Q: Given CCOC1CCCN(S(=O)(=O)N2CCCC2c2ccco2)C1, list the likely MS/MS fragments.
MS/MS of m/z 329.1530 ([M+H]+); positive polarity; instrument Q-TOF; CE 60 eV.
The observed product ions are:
strong (>30%): 77.039 [C6H5+] 84.081 [C5H10N+] 91.055 [C7H7+] 103.055 [C8H7+]
medium (5-30%): 68.050 [C4H6N+] 79.054 [C6H7+] 80.050 [C5H6N+] 81.034 [C5H5O+] 82.065 [C5H8N+] 83.073 [C5H9N+] 93.071 [C7H9+] 94.029 [C5H4NO+] 107.049 [C7H7O+] 117.025 [C4H7NOS+] 136.077 [C8H10NO+] 164.039 [C5H10NO3S+]
weak (<5%): 93.059 [C6H7N+] 106.066 [C7H8N+] 109.992 121.065 [C8H9O+]
